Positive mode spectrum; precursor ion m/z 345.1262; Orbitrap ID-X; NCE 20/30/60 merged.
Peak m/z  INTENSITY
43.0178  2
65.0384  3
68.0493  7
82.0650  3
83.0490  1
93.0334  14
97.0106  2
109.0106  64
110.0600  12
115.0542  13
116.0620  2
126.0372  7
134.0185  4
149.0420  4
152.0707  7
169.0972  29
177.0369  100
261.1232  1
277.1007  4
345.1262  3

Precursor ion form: [M+H]+
Monoisotopic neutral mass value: 344.1195
Can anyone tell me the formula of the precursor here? C18H21N2O3S+
Exercise: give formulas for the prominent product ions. 177.0369 C10H9OS+; 169.0972 C8H13N2O2+; 152.0707 C8H10NO2+; 126.0372 C6H8NS+; 110.0600 C6H8NO+; 109.0106 C6H5S+; 93.0334 C6H5O+; 68.0493 C4H6N+
The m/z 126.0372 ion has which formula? C6H8NS+
Assigned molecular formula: C18H20N2O3S
Calculate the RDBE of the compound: 10
Tentative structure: Cc1noc(C)c1CCC(=O)NCC(c1ccsc1)c1ccco1
